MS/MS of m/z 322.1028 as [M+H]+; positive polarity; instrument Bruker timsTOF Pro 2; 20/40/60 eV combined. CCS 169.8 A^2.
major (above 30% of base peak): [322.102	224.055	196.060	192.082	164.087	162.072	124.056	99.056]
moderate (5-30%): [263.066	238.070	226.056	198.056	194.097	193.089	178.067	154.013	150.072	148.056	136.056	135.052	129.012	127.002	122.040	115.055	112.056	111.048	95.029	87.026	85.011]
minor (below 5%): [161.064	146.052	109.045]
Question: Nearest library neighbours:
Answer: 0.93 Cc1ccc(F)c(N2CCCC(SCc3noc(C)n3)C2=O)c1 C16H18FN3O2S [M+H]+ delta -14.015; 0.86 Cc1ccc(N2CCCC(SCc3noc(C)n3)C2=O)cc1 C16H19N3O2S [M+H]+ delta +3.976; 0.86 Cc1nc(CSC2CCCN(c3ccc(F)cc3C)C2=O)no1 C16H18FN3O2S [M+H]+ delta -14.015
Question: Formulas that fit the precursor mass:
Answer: C10H19F3NO5P (+0.7 ppm), C16H20NO2PS (+0.9 ppm), C15H16FN3O2S (+2.5 ppm), C17H17ClFNO2 (+7.3 ppm), C7H15ClF3N7O2 (+8.5 ppm); 63 CHNOPSFCl formulas within 10 ppm
Question: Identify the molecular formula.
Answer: C15H16FN3O2S
Question: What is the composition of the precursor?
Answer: C15H17FN3O2S+
Question: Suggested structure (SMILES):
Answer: Cc1nc(CSC2CCCN(c3cccc(F)c3)C2=O)no1
Question: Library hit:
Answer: 1-(3-fluorophenyl)-3-{[(5-methyl-1,2,4-oxadiazol-3-yl)methyl]sulfanyl}piperidin-2-one
